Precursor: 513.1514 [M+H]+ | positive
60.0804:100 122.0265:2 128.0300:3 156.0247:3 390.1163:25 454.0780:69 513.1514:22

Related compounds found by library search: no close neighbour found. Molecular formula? C24H22F2N6O3S. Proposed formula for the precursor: C24H23F2N6O3S+. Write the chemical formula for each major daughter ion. 454.0780 C21H14F2N5O3S+; 390.1163 C21H14F2N5O+; 60.0804 C3H10N+. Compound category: Organic oxygen compounds > Organooxygen compounds > Carbonyl compounds. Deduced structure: CCN(C)S(=O)(=O)Nc1ccc(F)c(C(=O)c2c[nH]c3ncc(-c4cnc(C5CC5)nc4)cc23)c1F. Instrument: Orbitrap ID-X. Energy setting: NCE 20%.
